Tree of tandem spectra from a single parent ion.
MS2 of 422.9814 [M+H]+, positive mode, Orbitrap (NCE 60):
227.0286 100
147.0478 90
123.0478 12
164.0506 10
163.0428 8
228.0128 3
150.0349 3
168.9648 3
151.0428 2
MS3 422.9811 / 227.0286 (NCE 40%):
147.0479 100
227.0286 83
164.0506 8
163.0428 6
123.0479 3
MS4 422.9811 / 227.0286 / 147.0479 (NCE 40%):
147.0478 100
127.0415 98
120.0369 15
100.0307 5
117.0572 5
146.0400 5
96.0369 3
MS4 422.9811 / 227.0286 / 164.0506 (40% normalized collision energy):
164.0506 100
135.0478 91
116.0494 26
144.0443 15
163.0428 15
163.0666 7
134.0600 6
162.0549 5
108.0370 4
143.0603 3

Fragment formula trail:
C17H13BrFN2O3S+, minus C8H5BrO gives C9H8FN2O2S+, minus H2NO2S gives C9H6FN+
1. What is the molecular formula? C17H12BrFN2O3S
2. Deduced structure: O=S(=O)(NC(=O)Cc1ccc(Br)cc1)c1ccc(F)c2ncccc12
